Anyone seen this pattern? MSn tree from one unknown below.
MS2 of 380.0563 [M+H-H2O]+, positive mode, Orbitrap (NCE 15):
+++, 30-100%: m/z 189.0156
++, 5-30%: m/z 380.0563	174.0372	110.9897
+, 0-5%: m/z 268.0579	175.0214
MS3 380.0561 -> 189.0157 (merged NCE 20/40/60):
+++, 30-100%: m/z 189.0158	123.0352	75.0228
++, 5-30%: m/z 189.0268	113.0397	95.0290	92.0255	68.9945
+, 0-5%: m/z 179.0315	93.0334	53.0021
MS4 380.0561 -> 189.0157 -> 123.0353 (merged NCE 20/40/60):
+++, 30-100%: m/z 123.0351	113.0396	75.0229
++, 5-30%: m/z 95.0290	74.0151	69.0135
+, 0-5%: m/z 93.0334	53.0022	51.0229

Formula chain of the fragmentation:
C18H13F3NO3S+ -(C10H9NOS)-> C8H4F3O2+
Formula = C18H14F3NO4S
Smiles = O=C(NCC(O)c1ccc(-c2cccs2)o1)c1ccc(OC(F)(F)F)cc1
